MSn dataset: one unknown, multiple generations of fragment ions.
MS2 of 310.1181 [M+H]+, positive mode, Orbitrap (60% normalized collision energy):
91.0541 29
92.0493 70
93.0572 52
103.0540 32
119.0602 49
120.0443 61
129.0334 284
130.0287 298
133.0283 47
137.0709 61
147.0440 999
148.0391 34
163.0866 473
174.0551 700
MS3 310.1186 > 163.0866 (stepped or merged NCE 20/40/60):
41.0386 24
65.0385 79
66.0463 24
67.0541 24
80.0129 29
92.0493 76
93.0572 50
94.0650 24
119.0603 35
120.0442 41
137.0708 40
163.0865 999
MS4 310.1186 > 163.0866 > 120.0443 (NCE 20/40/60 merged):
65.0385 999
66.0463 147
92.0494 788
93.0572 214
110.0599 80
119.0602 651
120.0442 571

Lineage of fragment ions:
C17H16N3O3+ -(C8H5NO2)-> C9H11N2O+ -(C2H5N)-> C7H6NO+
{"formula": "C17H15N3O3", "smiles": "O=C1c2ccccc2C(=O)N1CCn1nc(C2CC2)ccc1=O"}
